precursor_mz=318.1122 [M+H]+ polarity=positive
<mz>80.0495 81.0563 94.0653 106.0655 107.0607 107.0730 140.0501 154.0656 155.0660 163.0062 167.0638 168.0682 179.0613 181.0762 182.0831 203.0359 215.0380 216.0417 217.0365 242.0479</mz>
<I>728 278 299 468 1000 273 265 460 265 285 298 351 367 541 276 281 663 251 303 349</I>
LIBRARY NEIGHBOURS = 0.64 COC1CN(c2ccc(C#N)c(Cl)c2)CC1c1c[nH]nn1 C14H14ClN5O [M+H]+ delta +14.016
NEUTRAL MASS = 317.1043
CANDIDATE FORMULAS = C10H13F2N7O3 (+0.4 ppm), C15H16ClN5O (+1.8 ppm), C10H16ClF4N5 (+6.0 ppm), C10H22ClFN3O3P (-7.0 ppm); 55 CHNOPSFCl formulas within 10 ppm
FORMULA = C15H16ClN5O
NAME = 2-chloro-6-[(3S,4S)-3-methoxy-4-(1-methyl-1H-1,2,3-triazol-4-yl)pyrrolidin-1-yl]benzonitrile
SMILES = n1nn(C)cc1C1CN(c2cccc(Cl)c2C#N)CC1OC
INSTRUMENT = Bruker timsTOF Pro 2
COLLISION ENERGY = 60 eV
CCS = 169.0
